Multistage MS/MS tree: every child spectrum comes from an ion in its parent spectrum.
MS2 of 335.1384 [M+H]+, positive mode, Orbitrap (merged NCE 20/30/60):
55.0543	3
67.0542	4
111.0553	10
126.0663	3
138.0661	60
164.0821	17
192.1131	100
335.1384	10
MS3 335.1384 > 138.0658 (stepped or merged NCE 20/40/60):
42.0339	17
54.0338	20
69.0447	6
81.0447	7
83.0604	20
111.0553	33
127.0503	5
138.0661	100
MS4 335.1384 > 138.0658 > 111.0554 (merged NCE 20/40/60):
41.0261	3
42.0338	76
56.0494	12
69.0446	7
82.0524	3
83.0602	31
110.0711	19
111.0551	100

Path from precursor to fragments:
C15H20ClN6O+ -(C9H12ClN3)-> C6H8N3O+ -(CHN)-> C5H7N2O+
{"formula": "C15H19ClN6O", "smiles": "CN(c1ncc(Cl)cn1)C1CCN(c2nccn(C)c2=O)CC1", "name": "3-{4-[(5-chloropyrimidin-2-yl)(methyl)amino]piperidin-1-yl}-1-methyl-1,2-dihydropyrazin-2-one"}
